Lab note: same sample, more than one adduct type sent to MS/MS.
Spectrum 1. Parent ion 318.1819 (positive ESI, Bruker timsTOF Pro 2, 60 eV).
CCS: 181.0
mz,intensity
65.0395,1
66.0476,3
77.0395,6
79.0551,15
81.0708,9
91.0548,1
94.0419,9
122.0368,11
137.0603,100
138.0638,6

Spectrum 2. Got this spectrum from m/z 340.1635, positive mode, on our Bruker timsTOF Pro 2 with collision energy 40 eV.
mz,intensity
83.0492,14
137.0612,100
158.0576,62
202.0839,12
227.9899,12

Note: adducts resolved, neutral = 317.1746 from 318.1819 as [M+H]+; 317.1743 from 340.1635 as [M+Na]+.
MolecularFormula:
C17H23N3O3
Dominant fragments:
from the [M+Na]+ precursor, 202.0839 C10H13NNaO2+; 158.0576 C8H9NNaO+; 137.0612 C8H9O2+; 83.0492 C5H7O+
Proposed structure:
CCc1cc(C)c(C(=O)NC(C)c2nc(C3CCCC3)no2)o1
